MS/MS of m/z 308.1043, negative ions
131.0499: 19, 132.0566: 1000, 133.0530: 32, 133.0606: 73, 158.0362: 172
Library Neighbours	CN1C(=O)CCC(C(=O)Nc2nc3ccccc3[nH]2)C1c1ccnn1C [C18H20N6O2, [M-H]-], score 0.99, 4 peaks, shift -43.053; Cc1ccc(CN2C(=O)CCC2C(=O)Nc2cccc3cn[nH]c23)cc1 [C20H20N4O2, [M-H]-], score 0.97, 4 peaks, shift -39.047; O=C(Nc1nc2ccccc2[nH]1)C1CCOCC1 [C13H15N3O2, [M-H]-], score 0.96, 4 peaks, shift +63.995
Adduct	[M-H]-
Formula	C17H15N3O3
Fragments	158.0362 C8H4N3O-, 132.0566 C7H6N3-
Groups	carboxylic acid, amide, benzene ring, imidazole
Smiles	O=C(CCc1ccccc1C(=O)O)Nc1nc2ccccc2[nH]1
Name	2-{2-[(1H-1,3-benzodiazol-2-yl)carbamoyl]ethyl}benzoic acid
Instrument	Bruker timsTOF Pro 2
Collision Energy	40 eV
Ccs	245.4
